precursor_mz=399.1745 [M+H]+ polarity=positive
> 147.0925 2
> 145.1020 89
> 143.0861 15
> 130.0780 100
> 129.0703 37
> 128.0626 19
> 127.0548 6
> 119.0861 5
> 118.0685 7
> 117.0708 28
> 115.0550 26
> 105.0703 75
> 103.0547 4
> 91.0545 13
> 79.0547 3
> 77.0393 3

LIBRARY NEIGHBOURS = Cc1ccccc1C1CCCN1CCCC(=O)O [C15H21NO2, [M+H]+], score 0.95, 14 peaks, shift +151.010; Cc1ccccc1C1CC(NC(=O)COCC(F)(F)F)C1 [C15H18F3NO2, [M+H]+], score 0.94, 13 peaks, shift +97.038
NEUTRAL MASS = 398.1664
FORMULA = C22H26N2O3S
PRECURSOR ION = C22H27N2O3S+
RDBE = 11
SMILES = Cc1cc(C)cc(C2(C(=O)N3CCN(S(C)(=O)=O)c4ccccc4C3)CC2)c1
INSTRUMENT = Bruker timsTOF Pro 2
COLLISION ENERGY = 60 eV
CCS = 191.6
